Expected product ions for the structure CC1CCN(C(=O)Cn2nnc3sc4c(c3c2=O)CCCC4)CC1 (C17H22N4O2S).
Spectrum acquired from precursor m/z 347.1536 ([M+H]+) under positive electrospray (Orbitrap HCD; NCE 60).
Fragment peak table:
+++ [>30%]: [192.0477; 165.0367; 164.0527; 112.1117 [C7H14N+]; 98.0960 [C6H12N+]; 84.0804 [C5H10N+]; 56.0492 [C3H6N+]]
++ [5-30%]: [164.0164; 163.0208; 137.0416; 135.0260; 126.0910 [C7H12NO+]; 122.0055; 103.0539; 100.1117 [C6H14N+]; 91.0539; 71.0726 [C4H9N+]; 70.0648 [C4H8N+]; 55.0540 [C4H7+]; 44.0493 [C2H6N+]]
